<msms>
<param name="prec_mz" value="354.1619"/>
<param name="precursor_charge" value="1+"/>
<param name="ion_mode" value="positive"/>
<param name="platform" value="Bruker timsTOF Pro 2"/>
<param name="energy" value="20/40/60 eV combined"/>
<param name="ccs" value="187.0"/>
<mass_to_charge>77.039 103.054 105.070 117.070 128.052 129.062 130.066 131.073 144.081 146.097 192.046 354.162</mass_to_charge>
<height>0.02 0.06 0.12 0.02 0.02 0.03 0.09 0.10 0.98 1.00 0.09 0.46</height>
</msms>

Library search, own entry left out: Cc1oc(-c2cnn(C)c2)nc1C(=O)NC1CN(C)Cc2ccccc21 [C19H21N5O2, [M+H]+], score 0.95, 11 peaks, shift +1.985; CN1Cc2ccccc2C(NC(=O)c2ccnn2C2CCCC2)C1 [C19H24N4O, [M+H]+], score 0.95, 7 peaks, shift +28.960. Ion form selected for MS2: [M+H]+. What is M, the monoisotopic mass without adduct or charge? 353.1540. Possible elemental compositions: C20H20FN3O2 (+1.9 ppm), C13H28N3O4PS (+2.3 ppm), C10H18F3N9O2 (+3.0 ppm), C17H24ClF4N (+3.6 ppm), C16H29Cl2NO3 (+6.2 ppm); 55 CHNOPSFCl formulas within 10 ppm. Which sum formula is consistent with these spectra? C20H20FN3O2. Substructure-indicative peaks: 77.039 = phenyl. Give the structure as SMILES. CN1Cc2ccccc2C(NC(=O)c2cc3c(cc2F)NC(=O)CC3)C1.
